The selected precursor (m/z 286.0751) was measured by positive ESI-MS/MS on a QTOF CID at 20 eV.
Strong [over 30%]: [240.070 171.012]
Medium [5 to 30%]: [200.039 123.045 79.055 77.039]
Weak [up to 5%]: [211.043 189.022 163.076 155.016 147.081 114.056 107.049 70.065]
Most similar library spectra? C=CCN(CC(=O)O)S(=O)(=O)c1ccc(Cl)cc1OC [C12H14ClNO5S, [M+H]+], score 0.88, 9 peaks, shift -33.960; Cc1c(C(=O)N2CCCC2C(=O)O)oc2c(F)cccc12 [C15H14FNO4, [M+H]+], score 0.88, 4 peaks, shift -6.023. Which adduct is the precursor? [M+H]+. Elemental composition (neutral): C12H15NO5S. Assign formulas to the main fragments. 240.070 C11H14NO3S+, 211.043 C10H11O3S+, 200.039 C8H10NO3S+, 171.012 C7H7O3S+, 79.055 C6H7+, 77.039 C6H5+. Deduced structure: C=CCN(CC(=O)O)S(=O)(=O)c1ccccc1OC.
